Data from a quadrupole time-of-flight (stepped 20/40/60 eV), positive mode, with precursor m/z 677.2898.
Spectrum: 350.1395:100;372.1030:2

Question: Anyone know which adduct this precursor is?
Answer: [2M+Na]+
Question: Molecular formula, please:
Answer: C17H18FN5O
